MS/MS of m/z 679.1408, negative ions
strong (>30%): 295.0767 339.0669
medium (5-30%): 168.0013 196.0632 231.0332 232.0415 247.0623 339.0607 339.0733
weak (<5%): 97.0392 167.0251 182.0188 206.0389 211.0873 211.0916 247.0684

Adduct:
[2M-H]-
What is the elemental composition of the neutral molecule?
C14H14ClFN4O3
Write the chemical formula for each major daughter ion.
295.0767 C13H13ClFN4O-
Inferred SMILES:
CC(C)(NC(=O)Cn1cc(C(=O)O)nn1)c1cccc(Cl)c1F
Name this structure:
1-({[2-(3-chloro-2-fluorophenyl)propan-2-yl]carbamoyl}methyl)-1H-1,2,3-triazole-4-carboxylic acid
Instrument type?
Bruker timsTOF Pro 2
Collision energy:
20/40/60 eV combined
CCS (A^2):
244.0
